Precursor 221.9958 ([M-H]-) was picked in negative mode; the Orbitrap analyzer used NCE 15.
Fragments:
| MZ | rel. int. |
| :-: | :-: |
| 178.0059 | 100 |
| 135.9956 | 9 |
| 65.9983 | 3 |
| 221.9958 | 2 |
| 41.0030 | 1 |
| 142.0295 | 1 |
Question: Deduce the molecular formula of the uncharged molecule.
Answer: C10H6ClNO3
Question: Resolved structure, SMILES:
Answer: O=C(O)c1cnoc1-c1ccc(Cl)cc1
Question: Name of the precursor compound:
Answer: 5-(4-chlorophenyl)-1,2-oxazole-4-carboxylic acid
